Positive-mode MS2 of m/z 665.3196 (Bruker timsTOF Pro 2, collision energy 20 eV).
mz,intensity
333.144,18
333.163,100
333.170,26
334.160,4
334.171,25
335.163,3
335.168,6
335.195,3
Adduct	[2M+H]+
Formula	C18H24N2O2S
